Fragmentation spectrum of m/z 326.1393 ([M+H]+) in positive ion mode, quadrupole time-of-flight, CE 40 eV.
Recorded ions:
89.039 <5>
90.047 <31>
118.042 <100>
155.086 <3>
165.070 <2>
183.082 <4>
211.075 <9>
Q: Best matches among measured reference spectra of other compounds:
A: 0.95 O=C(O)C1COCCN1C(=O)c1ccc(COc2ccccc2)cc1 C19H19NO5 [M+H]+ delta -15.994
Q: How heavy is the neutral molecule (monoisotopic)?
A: 325.1314
Q: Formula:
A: C19H19NO4
Q: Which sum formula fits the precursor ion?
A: C19H20NO4+
Q: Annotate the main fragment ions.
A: 211.075 C14H11O2+, 183.082 C13H11O+, 155.086 C12H11+, 118.042 C8H6O+, 90.047 C7H6+, 89.039 C7H5+
Q: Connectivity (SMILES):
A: O=C(O)C1CCCN1C(=O)c1ccc(COc2ccccc2)cc1
Q: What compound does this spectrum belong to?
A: (2R)-1-[4-(phenoxymethyl)benzoyl]pyrrolidine-2-carboxylic acid
